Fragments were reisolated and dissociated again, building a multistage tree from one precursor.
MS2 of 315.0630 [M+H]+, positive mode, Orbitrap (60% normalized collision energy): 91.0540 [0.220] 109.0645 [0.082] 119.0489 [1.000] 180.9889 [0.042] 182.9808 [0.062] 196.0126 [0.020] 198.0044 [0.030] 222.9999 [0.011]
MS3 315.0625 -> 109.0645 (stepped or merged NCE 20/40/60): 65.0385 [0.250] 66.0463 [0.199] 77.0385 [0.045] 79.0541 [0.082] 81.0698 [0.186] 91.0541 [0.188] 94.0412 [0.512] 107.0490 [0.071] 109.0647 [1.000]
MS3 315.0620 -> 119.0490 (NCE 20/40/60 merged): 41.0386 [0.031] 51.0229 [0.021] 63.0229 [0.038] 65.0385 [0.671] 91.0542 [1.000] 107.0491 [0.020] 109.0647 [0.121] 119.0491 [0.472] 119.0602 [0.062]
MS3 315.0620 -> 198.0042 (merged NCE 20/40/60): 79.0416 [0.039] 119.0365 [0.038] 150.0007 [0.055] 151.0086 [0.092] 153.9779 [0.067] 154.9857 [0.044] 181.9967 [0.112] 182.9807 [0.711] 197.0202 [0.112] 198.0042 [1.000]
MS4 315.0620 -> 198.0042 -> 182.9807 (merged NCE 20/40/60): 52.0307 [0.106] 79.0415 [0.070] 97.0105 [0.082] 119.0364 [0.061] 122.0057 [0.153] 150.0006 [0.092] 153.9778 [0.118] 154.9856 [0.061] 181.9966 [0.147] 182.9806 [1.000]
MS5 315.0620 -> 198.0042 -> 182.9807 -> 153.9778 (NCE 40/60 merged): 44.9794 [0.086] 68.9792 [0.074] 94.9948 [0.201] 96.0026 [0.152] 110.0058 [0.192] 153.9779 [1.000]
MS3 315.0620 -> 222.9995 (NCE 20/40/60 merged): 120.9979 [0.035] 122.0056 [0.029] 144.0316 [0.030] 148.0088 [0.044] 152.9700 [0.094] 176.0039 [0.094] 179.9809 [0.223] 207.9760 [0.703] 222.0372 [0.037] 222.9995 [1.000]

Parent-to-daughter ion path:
C16H15N2OS2+ -(C8H8N2S2)-> C8H7O+
C16H15N2OS2+ -(C7H8)-> C9H7N2OS2+
Give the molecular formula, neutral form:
C16H14N2OS2
Compound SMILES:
CSc1nc2ccc(NC(=O)c3ccccc3C)cc2s1
Give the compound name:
2-methyl-N-[2-(methylsulfanyl)-1,3-benzothiazol-6-yl]benzamide
